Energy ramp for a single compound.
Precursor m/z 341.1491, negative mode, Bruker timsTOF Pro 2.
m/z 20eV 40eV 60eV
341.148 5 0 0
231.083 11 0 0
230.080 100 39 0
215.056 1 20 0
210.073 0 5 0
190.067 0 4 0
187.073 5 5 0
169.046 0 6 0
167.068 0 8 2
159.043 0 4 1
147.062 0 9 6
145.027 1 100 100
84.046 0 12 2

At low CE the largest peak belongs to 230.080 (C11H11F3NO-); by high CE, 145.027 (C7H4F3-) is largest.
Q: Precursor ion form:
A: [M-H]-
Q: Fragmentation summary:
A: 230.080 C11H11F3NO-, 215.056 C10H8F3NO-, 145.027 C7H4F3-, 84.046 C4H6NO-
Q: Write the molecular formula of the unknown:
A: C17H21F3N2O2
Q: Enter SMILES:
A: CC(=O)NC(C)(C(=O)NC(C)C1CC1)c1cccc(C(F)(F)F)c1
